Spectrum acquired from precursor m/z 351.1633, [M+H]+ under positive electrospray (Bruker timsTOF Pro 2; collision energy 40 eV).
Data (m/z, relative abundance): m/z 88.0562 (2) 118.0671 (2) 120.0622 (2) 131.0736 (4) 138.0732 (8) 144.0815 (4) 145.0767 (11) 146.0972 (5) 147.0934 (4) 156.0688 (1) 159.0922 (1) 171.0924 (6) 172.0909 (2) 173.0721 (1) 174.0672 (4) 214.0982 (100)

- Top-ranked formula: C17H20F2N4O2
- Propose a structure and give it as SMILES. Cc1ccc(-n2nc(NC(=O)N3CCOCC(F)(F)C3)cc2C)cc1
